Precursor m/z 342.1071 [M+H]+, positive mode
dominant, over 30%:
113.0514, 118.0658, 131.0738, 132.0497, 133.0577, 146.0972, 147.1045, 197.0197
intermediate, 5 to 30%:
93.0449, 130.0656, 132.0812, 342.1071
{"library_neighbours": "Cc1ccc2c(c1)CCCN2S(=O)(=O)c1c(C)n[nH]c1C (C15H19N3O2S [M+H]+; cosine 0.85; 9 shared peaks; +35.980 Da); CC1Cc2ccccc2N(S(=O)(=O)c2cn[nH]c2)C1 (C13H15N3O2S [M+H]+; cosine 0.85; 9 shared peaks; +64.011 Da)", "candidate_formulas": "C15H17F2N3O2S (-3.3 ppm), C11H13F2N9S (+4.6 ppm), C12H15N5O7 (+7.8 ppm); 80 CHNOPSFCl formulas within 10 ppm", "formula": "C15H17F2N3O2S", "precursor_ion": "C15H18F2N3O2S+", "rdbe": "8", "smiles": "O=S(=O)(c1cnn(CC(F)F)c1)N1CCCCc2ccccc21", "name": "1-{[1-(2,2-difluoroethyl)-1H-pyrazol-4-yl]sulfonyl}-2,3,4,5-tetrahydro-1H-1-benzazepine", "instrument": "Bruker timsTOF Pro 2", "collision_energy": "40 eV", "ccs": "174.7"}
